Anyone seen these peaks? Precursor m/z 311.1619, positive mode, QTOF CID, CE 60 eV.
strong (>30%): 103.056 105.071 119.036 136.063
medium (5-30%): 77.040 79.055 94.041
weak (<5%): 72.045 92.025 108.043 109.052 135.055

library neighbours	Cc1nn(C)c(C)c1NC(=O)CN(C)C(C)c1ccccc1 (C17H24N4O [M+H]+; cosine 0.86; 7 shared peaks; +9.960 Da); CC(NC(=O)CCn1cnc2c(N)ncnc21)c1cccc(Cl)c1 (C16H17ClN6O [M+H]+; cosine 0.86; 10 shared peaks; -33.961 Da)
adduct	[M+H]+
candidate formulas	C16H18N6O (+1.3 ppm), C21H20F2 (+4.2 ppm), C13H24F2N2O2S (+6.3 ppm), C18H27ClS (+7.8 ppm); 31 CHNOPSFCl formulas within 10 ppm
formula	C16H18N6O
fragments	136.063 C5H6N5+, 119.036 C5H3N4+, 105.071 C8H9+, 103.056 C8H7+, 79.055 C6H7+, 77.040 C6H5+, 72.045 C3H6NO+
smiles	CC(NC(=O)CCn1cnc2c(N)ncnc21)c1ccccc1
name	3-(6-amino-9H-purin-9-yl)-N-(1-phenylethyl)propanamide
